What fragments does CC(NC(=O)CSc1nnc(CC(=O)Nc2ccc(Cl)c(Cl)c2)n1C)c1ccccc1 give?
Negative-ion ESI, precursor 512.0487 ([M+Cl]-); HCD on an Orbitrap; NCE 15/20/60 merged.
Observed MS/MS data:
Product m/z	norm. int.	Ion
476.072	1.00	C21H20Cl2N5O2S-
127.020	0.93
57.975	0.84	CNS-
168.023	0.83	C8H7ClNO-
114.013	0.53	C3H4N3S-
226.978	0.43
142.044	0.33
289.112	0.19
140.028	0.18	C7H7ClN-
257.140	0.13
128.028	0.12	C4H6N3S-
136.051	0.09
65.998	0.09
283.016	0.09	C11H9Cl2N4O-
159.972	0.07	C6H4Cl2N-
114.038	0.07
185.952	0.07	C7H2Cl2NO-
153.000	0.06
